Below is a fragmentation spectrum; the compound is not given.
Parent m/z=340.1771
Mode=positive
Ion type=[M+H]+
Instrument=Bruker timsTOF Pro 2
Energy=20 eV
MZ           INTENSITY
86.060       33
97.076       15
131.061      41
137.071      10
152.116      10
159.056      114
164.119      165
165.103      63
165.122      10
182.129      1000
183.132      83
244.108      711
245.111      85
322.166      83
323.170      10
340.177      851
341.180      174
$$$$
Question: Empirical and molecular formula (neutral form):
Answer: C18H21N5O2
Question: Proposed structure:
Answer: Cc1nn(C)cc1C1OCCC1NC(=O)Cc1ccc2cn[nH]c2c1
